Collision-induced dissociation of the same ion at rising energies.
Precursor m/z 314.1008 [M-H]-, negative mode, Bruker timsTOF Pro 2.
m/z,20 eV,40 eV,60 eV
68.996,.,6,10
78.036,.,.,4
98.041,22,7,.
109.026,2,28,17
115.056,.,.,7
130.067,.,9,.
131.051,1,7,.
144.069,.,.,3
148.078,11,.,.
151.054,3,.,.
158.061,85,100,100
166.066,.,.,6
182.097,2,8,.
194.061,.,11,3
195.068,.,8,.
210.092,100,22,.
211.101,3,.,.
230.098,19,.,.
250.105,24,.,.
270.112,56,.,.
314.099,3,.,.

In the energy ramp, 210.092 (C14H12NO-) starts as the base peak and 158.061 (C10H8NO-) ends as it.
Fragments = 270.112 C14H15F3NO-; 230.098 C14H13FNO-; 210.092 C14H12NO-; 158.061 C10H8NO-; 109.026 C4H4F3-; 68.996 CF3-
Formula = C15H16F3NO3
Smiles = CCc1ccccc1C(=O)N1CCC(C(=O)O)(C(F)(F)F)C1
